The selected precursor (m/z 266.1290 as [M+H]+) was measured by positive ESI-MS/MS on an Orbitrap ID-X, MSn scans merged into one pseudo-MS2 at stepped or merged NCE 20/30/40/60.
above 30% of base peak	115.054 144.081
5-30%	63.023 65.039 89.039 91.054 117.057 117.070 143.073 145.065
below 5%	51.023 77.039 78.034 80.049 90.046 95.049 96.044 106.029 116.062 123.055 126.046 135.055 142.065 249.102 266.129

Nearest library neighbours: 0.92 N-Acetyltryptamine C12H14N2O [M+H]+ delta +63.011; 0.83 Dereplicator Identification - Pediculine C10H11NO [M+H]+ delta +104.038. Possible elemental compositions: C16H15N3O (+0.8 ppm), C8H16F5N3O (+1.4 ppm), C8H19N5O3S (+3.3 ppm); 5 CHNOPSFCl formulas within 5 ppm. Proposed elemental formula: C16H15N3O. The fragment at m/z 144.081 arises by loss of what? C6H6N2O. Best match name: Nicotredole. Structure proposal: O=C(NCCc1c[nH]c2ccccc12)c1cccnc1.
